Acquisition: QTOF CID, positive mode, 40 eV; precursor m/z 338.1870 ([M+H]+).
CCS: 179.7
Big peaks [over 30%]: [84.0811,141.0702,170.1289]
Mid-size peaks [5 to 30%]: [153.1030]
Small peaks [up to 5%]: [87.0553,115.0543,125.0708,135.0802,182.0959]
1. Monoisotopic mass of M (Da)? 337.1790
2. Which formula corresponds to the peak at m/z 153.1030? C8H13N2O+
3. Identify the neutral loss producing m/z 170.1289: C12H8O
4. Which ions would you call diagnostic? 84.0811 = tetrahydropyridinium (piperidine type)
5. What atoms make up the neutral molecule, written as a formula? C20H23N3O2
6. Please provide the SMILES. O=C(Cc1cccc2ccccc12)N1CCC(N2CCNC2=O)CC1
7. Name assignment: 1-{1-[2-(naphthalen-1-yl)acetyl]piperidin-4-yl}imidazolidin-2-one
